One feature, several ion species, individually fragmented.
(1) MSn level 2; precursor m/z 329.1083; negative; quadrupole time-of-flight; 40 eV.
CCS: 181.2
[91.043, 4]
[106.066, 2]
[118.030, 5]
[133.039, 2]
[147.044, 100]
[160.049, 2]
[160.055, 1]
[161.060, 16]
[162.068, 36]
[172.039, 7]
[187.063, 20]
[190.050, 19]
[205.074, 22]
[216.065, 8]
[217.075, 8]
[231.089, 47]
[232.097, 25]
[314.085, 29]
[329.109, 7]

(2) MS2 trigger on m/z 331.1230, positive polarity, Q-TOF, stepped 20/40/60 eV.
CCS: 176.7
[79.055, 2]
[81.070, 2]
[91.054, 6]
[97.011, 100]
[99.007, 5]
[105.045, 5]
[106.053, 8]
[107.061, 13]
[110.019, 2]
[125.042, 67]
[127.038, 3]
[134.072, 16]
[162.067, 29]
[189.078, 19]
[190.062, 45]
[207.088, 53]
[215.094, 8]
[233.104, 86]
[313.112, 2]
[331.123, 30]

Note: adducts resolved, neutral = 330.1156 from 329.1083 as [M-H]-, 330.1157 from 331.1230 as [M+H]+.
1. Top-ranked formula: C16H18N4O2S
2. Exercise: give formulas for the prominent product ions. from the [M+H]+ precursor, 233.104 C11H13N4O2+, 207.088 C9H11N4O2+, 190.062 C9H8N3O2+, 125.042 C7H9S+, 97.011 C5H5S+
3. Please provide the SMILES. Cc1cc(C(=O)NC(C)Cc2cccs2)c2c(=O)[nH]n(C)c2n1
